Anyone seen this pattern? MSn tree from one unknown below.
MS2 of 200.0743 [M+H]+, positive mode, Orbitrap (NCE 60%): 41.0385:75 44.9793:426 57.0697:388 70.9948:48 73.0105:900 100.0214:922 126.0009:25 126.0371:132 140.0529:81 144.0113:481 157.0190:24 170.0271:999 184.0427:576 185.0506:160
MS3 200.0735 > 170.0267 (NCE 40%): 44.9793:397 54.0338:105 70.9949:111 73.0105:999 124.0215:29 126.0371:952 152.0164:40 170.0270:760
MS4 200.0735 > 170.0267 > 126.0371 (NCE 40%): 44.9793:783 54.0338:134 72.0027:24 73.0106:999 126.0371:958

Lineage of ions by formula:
C9H14NO2S+ -(C2H6)-> C7H8NO2S+ -(CO2)-> C6H8NS+
Suggest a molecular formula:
C9H13NO2S
SMILES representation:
Cc1nc(C(C)(C)C)sc1C(=O)O
